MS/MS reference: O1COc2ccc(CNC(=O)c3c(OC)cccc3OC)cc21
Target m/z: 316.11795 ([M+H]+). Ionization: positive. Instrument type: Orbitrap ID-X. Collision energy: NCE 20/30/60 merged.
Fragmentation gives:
high (>30%): 135.04392
mid (5-30%): 165.05460, 316.11810, 79.05406
low (<5%): 95.04899, 105.03340
